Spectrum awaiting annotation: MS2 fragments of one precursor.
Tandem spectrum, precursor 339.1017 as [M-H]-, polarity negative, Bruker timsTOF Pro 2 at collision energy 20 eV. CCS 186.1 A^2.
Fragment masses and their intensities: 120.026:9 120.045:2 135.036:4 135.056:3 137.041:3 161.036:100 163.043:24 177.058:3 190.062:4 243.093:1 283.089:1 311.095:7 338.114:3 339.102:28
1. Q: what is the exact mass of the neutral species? 340.1084
2. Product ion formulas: 163.043 C7H4FN4-; 161.036 C8H5N2O2-
3. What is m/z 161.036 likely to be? C8H5N2O2-
4. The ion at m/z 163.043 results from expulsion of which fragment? C9H8N2O2
5. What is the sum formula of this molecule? C16H13FN6O2
6. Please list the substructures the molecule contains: amide, benzene ring, aryl fluoride
7. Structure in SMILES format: NC(=O)c1ccc(NC(=O)Cn2nnc(-c3cccc(F)c3)n2)cc1
8. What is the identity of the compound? 4-{2-[5-(3-fluorophenyl)-2H-1,2,3,4-tetrazol-2-yl]acetamido}benzamide
